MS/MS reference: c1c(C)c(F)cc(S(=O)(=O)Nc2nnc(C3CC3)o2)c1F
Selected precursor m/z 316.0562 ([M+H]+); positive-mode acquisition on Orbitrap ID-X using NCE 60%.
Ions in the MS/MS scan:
Low abundance [<5%]: [53.038	81.044 [C4H5N2+]	82.052 [C4H6N2+]	95.049	113.039	123.035	161.041]
Less abundant [5-30%]: [101.019	107.029 [C7H4F+]	115.035 [C6H5F2+]	143.030	155.041]
Abundant [>30%]: [127.035 [C7H5F2+]]
